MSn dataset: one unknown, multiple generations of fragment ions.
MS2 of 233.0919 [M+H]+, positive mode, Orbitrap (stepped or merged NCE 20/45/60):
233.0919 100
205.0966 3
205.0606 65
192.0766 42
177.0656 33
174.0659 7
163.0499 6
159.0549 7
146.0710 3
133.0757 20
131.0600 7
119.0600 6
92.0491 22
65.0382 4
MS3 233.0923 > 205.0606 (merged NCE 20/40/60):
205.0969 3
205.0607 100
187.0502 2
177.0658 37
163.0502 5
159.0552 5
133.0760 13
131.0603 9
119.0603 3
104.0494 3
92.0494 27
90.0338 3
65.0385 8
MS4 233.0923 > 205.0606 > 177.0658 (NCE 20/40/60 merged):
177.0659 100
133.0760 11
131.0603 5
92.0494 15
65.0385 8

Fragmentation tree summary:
C12H13N2O3+ -(C2H4)-> C10H9N2O3+ -(CO)-> C9H9N2O2+
Q: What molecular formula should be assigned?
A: C12H12N2O3
Q: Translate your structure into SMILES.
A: c1cc2c(cc1C(=O)O)nc(C)c(=O)n2CC
